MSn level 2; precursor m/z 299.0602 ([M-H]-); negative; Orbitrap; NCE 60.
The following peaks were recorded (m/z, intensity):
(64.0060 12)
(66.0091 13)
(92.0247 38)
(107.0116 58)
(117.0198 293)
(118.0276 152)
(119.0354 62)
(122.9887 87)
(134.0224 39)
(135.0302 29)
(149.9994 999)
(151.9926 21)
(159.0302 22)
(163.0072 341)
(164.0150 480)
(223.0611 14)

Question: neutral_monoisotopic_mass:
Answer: 300.0681
Question: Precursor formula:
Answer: C14H11N4O2S-
Question: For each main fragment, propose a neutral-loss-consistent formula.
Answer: 163.0072 C6H3N4S-; 149.9994 C5H2N4S-; 117.0198 C5HN4-
Question: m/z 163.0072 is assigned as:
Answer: C6H3N4S-
Question: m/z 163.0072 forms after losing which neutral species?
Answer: C8H8O2
Question: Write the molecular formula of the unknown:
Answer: C14H12N4O2S
Question: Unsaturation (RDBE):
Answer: 11
Question: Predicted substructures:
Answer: ketone, methoxy, thioether, benzene ring, imidazole, pyrimidine
Question: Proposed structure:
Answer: COc1ccc(C(=O)CSc2ncnc3nc[nH]c23)cc1
